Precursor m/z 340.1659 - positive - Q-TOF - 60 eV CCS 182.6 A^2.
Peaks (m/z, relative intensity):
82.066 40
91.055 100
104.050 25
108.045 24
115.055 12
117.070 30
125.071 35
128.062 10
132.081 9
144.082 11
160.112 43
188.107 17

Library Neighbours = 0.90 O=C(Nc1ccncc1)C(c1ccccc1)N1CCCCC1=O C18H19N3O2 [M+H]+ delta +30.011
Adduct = [M+H]+
Formula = C19H21N3O3
Diagnostic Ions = 91.055 = benzyl/tropylium
Smiles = COc1ccnc(NC(=O)C(c2ccccc2)N2CCCCC2=O)c1
